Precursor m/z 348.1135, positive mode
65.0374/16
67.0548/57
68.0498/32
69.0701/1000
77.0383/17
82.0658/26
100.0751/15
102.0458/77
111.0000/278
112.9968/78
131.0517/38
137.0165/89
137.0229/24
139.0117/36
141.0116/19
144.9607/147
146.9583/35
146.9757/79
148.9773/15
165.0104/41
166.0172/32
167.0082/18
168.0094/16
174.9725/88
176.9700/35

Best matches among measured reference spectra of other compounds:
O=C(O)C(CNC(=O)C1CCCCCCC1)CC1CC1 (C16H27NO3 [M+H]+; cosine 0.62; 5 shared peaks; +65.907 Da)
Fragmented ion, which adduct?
[M+H]+
MONOISOTOPIC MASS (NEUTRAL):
347.1055
Give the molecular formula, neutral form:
C16H23Cl2NO3
Give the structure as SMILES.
C1(C)CC(NCC(O)COc2cccc(Cl)c2Cl)CC(C)O1
MS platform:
Bruker timsTOF Pro 2
Collision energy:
60 eV
CCS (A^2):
182.4
